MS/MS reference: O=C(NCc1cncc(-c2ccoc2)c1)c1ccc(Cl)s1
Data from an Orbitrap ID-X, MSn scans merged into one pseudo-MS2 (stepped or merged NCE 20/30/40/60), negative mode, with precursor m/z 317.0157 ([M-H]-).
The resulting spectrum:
big peaks, > 30 %	80.9801; 116.9567
mid-size peaks, 5–30 %	171.0558; 199.0504; 317.0146
small peaks, ≤ 5 %	44.9980; 49.0082; 144.0451
